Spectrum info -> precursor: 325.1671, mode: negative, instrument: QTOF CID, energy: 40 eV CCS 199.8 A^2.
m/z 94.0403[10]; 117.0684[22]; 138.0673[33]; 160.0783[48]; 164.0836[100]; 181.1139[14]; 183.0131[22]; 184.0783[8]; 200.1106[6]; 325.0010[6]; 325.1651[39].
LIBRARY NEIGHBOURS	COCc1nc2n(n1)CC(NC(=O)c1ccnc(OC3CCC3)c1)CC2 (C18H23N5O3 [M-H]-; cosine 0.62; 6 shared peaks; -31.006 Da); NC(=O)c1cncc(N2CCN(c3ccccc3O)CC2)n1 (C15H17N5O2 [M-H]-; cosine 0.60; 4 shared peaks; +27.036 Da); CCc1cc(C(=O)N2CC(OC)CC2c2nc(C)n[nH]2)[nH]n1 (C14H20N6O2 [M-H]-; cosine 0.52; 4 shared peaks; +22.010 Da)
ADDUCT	[M-H]-
CANDIDATE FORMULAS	C18H22N4O2 (+0.3 ppm), C12H28Cl2N6 (-2.7 ppm), C11H27FN6S2 (+6.5 ppm), C12H24F2N4O4 (-6.7 ppm), C12H27ClN4O4 (+7.0 ppm); 31 CHNOPSFCl formulas within 10 ppm
FORMULA	C18H22N4O2
FRAGMENTS	184.0783 C12H10NO-, 164.0836 C8H10N3O-, 160.0783 C10H10NO-, 138.0673 C6H8N3O-, 94.0403 C4H4N3-
SMILES	COCc1nc2n(n1)CC(NC(=O)c1cccc3c1CCC3)CC2
